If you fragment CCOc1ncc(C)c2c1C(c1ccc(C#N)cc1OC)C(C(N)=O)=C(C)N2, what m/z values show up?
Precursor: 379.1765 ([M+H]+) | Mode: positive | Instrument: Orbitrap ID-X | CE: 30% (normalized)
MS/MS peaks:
175.0863	4
201.0655	10
218.0921	100
246.1234	8
334.1181	37
379.1760	10
